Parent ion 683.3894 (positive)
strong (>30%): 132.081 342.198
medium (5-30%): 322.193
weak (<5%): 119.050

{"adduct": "[2M+H]+", "formula": "C20H24FN3O", "smiles": "CN(C)C(=O)c1cccc(CN2CCC(F)(c3ccccn3)CC2)c1", "instrument": "Bruker timsTOF Pro 2", "collision_energy": "20/40/60 eV combined", "ccs": "251.9"}
